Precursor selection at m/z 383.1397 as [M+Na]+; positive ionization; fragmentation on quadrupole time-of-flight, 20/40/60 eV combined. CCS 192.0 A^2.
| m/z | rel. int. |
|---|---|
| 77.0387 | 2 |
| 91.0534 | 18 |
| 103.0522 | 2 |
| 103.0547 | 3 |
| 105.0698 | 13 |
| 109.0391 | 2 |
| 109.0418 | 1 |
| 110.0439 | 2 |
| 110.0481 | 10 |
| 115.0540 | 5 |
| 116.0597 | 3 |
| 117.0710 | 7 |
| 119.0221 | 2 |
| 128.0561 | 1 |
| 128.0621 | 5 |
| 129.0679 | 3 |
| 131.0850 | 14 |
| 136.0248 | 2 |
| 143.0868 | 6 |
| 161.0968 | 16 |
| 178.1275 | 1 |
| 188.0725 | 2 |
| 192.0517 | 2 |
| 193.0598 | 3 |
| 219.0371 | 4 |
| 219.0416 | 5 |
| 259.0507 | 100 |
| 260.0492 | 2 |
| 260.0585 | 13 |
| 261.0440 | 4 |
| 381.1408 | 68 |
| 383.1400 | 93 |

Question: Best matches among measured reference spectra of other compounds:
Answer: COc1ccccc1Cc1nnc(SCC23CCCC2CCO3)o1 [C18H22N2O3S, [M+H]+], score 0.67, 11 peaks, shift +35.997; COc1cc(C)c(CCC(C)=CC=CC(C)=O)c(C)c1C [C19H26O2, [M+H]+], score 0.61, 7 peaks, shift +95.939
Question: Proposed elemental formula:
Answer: C19H24N2O3S
Question: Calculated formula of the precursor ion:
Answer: C19H24N2NaO3S+
Question: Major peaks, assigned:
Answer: 259.0507 C11H12N2NaO2S+; 105.0698 C8H9+; 91.0534 C7H7+
Question: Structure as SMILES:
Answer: Cc1c(S(=O)(=O)N2CC3(CCCO3)C2C2CC2)c2ccccc2n1C
Question: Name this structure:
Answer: 3-({1-cyclopropyl-5-oxa-2-azaspiro[3.4]octan-2-yl}sulfonyl)-1,2-dimethyl-1H-indole
